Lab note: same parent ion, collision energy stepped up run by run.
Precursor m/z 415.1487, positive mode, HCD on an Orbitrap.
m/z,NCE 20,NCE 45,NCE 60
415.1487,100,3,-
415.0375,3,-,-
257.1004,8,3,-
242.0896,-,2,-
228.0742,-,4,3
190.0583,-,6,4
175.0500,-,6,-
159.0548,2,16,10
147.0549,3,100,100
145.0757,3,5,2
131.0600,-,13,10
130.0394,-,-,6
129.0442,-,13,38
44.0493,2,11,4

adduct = [M+H]+
fragments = 159.0548 C9H7N2O+, 131.0600 C8H7N2+, 129.0442 C8H5N2+, 44.0493 C2H6N+
formula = C20H17F3N6O
smiles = O=C(c1cnc2ccccc2n1)N1CC2CN(c3nccc(C(F)(F)F)n3)CC2C1
